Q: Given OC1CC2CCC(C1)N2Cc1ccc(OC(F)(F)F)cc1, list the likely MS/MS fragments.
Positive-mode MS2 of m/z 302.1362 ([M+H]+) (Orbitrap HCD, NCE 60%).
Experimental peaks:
109.0445:9 139.0551:6[C8H8FO+] 175.0365:100[C8H6F3O+]
